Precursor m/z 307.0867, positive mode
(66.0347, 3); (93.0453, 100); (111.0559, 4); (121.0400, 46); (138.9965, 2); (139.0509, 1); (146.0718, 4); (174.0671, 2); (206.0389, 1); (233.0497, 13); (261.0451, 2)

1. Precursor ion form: [M+H]+
2. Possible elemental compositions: C13H14N4O3S (+2.5 ppm), C13H17ClF2N2S (+8.2 ppm), C17H16ClFO2 (-9.4 ppm); 64 CHNOPSFCl formulas within 10 ppm
3. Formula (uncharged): C13H14N4O3S
4. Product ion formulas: 233.0497 C10H9N4OS+, 121.0400 C6H5N2O+, 93.0453 C5H5N2+
5. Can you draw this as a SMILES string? CCOC(=O)Cc1csc(NC(=O)c2cnc(C)cn2)n1
6. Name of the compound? ethyl 2-[2-(5-methylpyrazine-2-amido)-1,3-thiazol-4-yl]acetate
7. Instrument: Bruker timsTOF Pro 2
8. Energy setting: 40 eV
9. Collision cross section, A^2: 172.5
